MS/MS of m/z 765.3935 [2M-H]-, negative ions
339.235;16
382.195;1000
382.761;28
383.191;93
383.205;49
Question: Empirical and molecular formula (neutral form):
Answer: C22H26FN3O2
Question: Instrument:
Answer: Bruker timsTOF Pro 2
Question: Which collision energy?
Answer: 40 eV
Question: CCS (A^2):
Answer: 272.2
